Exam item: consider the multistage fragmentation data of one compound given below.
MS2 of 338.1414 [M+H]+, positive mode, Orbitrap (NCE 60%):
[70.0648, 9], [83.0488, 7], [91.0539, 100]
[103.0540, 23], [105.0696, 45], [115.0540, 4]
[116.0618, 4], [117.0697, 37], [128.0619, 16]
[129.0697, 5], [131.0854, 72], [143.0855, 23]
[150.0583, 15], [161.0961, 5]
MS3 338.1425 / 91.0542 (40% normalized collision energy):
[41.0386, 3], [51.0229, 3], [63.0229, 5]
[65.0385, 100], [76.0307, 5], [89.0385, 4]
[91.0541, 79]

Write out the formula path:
C17H24NO4S+, minus C10H17NO4S gives C7H7+
- Elemental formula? C17H23NO4S
- In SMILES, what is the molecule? CS(=O)(=O)C1CCN(C(=O)C2(c3ccccc3)CCOCC2)C1
